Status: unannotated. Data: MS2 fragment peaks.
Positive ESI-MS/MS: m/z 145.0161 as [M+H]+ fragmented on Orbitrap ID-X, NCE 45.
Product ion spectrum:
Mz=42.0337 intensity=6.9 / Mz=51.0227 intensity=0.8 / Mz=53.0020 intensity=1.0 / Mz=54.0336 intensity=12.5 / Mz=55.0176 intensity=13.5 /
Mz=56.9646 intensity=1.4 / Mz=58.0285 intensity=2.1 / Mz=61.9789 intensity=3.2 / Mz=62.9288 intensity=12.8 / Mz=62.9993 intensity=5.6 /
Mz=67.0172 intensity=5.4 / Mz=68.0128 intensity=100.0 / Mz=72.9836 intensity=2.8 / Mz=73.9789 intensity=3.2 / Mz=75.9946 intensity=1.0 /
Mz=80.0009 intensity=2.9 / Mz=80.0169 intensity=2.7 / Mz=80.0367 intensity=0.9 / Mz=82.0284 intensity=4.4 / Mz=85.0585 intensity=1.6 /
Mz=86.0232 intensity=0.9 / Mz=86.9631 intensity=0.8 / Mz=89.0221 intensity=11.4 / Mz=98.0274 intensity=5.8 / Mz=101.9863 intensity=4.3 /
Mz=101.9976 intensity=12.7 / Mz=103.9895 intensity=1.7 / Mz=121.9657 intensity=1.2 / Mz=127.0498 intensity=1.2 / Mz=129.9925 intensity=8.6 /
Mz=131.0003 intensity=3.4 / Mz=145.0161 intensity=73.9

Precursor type [M+H]+; M(neutral) = 145.0161 - 1.0073 = 144.0088 Da.
Formula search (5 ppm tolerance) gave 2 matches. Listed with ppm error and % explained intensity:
C4H5N2O2P -0.3 ppm, 80%
C5H5ClN2O -1.5 ppm, 80%
Although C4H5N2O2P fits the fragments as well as C5H5ClN2O does, the formula is C5H5ClN2O (-1.5 ppm, RDBE 4).
Fragment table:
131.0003 C4H4ClN2O+, loss of CH2
129.9925 C4H3ClN2O+, loss of a methyl radical (CH3)
101.9976 C3H3ClN2+, loss of C2H3O
Cleaved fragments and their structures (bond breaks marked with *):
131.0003 *Oc1cnnc(Cl)c1
129.9925 *Oc1cnnc(Cl)c1
Top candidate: 3-CHLORO-5-METHOXYPYRIDAZINE, C5H5ClN2O, SMILES COc1cnnc(Cl)c1
